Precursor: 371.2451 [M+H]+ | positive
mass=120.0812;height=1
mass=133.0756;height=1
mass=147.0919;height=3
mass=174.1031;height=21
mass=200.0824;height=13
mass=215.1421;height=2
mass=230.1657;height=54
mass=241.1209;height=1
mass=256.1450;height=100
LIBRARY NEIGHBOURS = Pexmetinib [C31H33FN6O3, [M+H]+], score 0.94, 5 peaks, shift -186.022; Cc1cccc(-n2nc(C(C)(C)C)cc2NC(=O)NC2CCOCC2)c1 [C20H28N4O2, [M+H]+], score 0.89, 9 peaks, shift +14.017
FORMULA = C21H30N4O2
FRAGMENTS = 256.1450 C15H18N3O+, 230.1657 C14H20N3+, 200.0824 C11H10N3O+, 174.1031 C10H12N3+
SMILES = Cc1ccccc1-n1nc(C(C)(C)C)cc1NC(=O)NCC1CCC(O)C1
INSTRUMENT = Bruker timsTOF Pro 2
COLLISION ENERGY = 40 eV
CCS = 197.8
